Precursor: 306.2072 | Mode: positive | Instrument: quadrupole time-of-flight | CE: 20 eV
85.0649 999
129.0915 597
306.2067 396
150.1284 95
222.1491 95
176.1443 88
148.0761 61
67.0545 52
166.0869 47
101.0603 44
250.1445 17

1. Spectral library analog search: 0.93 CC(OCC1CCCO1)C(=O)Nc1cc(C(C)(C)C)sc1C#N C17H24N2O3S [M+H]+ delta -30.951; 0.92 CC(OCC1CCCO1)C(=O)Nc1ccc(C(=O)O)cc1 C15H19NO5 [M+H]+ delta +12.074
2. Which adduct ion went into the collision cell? [M+H]+
3. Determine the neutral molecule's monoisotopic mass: 305.1991
4. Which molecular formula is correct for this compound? C18H27NO3
5. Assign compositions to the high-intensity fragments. 222.1491 C13H20NO2+; 176.1443 C12H18N+; 150.1284 C10H16N+; 129.0915 C7H13O2+; 85.0649 C5H9O+
6. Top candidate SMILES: CC(OCC1CCCO1)C(=O)Nc1ccc(C(C)(C)C)cc1
